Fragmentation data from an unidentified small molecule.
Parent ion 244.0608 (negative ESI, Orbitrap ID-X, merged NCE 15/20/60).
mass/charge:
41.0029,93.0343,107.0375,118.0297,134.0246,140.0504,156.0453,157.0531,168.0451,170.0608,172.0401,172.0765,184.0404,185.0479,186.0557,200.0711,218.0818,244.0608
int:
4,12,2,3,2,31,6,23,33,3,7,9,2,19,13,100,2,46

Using [M-H]-, the arithmetic 244.0608 + 1.0073 gives 245.0681 Da for M.
A 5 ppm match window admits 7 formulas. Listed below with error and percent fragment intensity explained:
C7H12N5O3P +1.2 ppm, 47%
C13H11NO4 -3.0 ppm, 99%
C5H13ClFN5O3 -4.2 ppm, 80%
The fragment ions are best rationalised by C13H11NO4 (delta -3.0 ppm, RDBE 9).
My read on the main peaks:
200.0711 C12H10NO2-, loss of carbon dioxide (CO2)
186.0557 C11H8NO2-, loss of C2H2O2
185.0479 C11H7NO2-, loss of C2H3O2
172.0765 C11H10NO-, loss of C2O3
168.0451 C11H6NO-, loss of C2H4O3
157.0531 C10H7NO-, loss of C3H3O3
156.0453 C10H6NO-, loss of C3H4O3
140.0504 C10H6N-, loss of C3H4O4
93.0343 C6H5O-, loss of C7H5NO3
Candidate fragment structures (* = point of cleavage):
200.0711 *c1ccc(=O)n(-c2ccccc2OC)c1
186.0557 *Oc1ccccc1-n1cc(*)ccc1=O
185.0479 *Oc1ccccc1-n1cc(*)ccc1=O
172.0765 *c1ccc(=O)n(-c2ccccc2*)c1
In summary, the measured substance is COc1ccccc1-n1cc(C(=O)O)ccc1=O, of composition C13H11NO4.
